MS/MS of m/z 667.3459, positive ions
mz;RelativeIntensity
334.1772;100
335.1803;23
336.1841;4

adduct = [2M+H]+
formula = C17H23N3O4
precursor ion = C34H47N6O8+
instrument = Bruker timsTOF Pro 2
collision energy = 20 eV
ccs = 243.5
